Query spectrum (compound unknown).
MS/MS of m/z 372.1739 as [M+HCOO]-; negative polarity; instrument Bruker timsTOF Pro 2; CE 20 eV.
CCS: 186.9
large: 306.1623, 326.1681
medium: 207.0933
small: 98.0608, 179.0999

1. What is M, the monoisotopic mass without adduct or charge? 327.1758
2. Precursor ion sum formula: C17H24F2N3O4-
3. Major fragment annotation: 326.1681 C16H22F2N3O2-, 306.1623 C16H21FN3O2-
4. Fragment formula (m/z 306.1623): C16H21FN3O2-
5. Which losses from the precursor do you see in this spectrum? CH2O2 (formic acid from the adduct) to 326.1681
6. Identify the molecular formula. C16H23F2N3O2
7. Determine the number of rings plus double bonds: 6
8. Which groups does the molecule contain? alcohol; tertiary amine; urea; benzene ring; pyrrolidine; aryl fluoride
9. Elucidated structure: CN(C)Cc1cc(CNC(=O)N2CC(F)CC2CO)ccc1F
